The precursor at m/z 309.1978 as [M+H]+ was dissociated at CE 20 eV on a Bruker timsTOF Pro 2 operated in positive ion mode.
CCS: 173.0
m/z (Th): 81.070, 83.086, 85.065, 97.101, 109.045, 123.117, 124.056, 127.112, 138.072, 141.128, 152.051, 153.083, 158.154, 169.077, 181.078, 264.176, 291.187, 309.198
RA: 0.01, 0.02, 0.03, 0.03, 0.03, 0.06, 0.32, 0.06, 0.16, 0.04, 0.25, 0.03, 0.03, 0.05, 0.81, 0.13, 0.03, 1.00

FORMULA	C17H25FN2O2
SMILES	C1COC(C(C)(C)C)C1CNC(C(N)=O)c1ccc(F)cc1
